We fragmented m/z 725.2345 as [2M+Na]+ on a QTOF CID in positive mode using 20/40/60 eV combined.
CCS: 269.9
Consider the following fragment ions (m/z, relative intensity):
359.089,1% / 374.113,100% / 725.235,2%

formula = C19H17N3O4
